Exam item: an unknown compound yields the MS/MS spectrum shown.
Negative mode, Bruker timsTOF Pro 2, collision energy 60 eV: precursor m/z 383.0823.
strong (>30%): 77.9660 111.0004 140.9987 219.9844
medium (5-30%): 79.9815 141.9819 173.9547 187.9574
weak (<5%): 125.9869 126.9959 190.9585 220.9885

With [M-H]- as the ion type, we get M = 383.0823 + 1.0073 = 384.0896.
My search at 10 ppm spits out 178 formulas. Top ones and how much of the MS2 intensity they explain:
C10H18ClFN8O3S +0.2 ppm, 100%
C11H16N10O2S2 -0.9 ppm, 100%
C13H19F3N4O2S2 -1.5 ppm, 100%
C12H22Cl2N6O2S -1.6 ppm, 99%
C17H21ClN2O4S -3.9 ppm, 100%
Explained-intensity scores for C17H21ClN2O4S and C11H16N10O2S2 are indistinguishable; the molecular formula is C17H21ClN2O4S (-3.9 ppm, RDBE 8).
Explained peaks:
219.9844 C7H7ClNO3S-, loss of C10H13NO
187.9574 C6H3ClNO2S-, loss of C11H17NO2
173.9547 C6H3ClO2S-, loss of C11H17N2O2
111.0004 C6H4Cl-, loss of C11H16N2O4S
79.9815 H2NO2S-, loss of C17H18ClNO2
77.9660 NO2S-, loss of C17H20ClNO2
Substructure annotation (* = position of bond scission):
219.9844 *NS(=O)(=O)c1cc(Cl)ccc1OC
187.9574 *NS(=O)(=O)c1cc(Cl)ccc1*
173.9547 *c1ccc(Cl)cc1S(*)(=O)=O
111.0004 *c1ccc(Cl)cc1*
Identified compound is 5-chloro-N-(3-cyclohexyl-4-methyl-1,2-oxazol-5-yl)-2-methoxybenzene-1-sulfonamide; C17H21ClN2O4S; COc1ccc(Cl)cc1S(=O)(=O)Nc1onc(C2CCCCC2)c1C
